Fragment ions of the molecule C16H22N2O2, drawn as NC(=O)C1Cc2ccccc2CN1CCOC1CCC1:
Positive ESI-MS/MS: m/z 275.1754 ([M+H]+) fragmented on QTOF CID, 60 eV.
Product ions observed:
major, 30-100% at m/z 130.0654 115.0546 103.0545.
moderate, 5-30% at m/z 174.0913 144.0811 117.0702 158.0965 91.0543.
Ion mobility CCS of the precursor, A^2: 164.6
